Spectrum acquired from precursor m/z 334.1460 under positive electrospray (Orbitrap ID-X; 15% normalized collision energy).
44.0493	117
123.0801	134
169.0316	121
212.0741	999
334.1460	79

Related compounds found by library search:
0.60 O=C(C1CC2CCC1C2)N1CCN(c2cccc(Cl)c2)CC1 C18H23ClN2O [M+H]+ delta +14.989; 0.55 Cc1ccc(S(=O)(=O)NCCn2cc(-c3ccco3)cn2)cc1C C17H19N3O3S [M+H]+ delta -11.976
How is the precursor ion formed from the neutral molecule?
[M+H]+
Formula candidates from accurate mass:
C16H25F2NS2 (-2.8 ppm), C10H19N7O6 (-2.9 ppm), C18H23NO3S (-3.4 ppm); 25 CHNOPSFCl formulas within 5 ppm
State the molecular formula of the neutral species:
C18H23NO3S
Major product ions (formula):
212.0741 C10H14NO2S+, 169.0316 C8H9O2S+, 123.0801 C8H11O+
Unsaturation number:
8
Identify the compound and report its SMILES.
c1c(C)cc(C)cc1OCCNS(=O)(=O)c1ccc(C)c(C)c1
